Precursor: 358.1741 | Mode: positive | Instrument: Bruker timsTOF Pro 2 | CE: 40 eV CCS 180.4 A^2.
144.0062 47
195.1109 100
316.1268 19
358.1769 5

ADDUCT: [M+Na]+
CANDIDATE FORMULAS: C17H25N3O4 (+1.1 ppm), C14H26FN3O5 (-2.3 ppm), C12H26ClN7O2 (+3.7 ppm), C12H25F4N3O3 (+5.0 ppm), C17H26ClN5 (-8.3 ppm); 27 CHNOPSFCl formulas within 10 ppm
FORMULA: C17H25N3O4
NEUTRAL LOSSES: C3H6 (propene) to 316.1268
SMILES: C1(COC)(C(=O)NC)CCCN1C(=O)c1cccnc1OC(C)C
NAME: 2-(methoxymethyl)-N-methyl-1-[2-(propan-2-yloxy)pyridine-3-carbonyl]pyrrolidine-2-carboxamide
